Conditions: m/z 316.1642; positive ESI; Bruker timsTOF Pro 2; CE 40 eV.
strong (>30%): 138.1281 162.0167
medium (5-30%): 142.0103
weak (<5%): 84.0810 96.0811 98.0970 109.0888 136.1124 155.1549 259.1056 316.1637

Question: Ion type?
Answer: [M+H]+
Question: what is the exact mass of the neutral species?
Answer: 315.1558
Question: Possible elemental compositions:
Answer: C15H20F3N3O (+3.4 ppm), C15H23F2N3S (-3.7 ppm), C8H23FN7O3P (-4.7 ppm); 32 CHNOPSFCl formulas within 10 ppm
Question: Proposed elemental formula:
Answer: C15H20F3N3O
Question: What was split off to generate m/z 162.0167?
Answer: C9H18N2
Question: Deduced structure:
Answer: O=C(NCC1CCN(C2CC2)CC1)c1c[nH]c(C(F)(F)F)c1
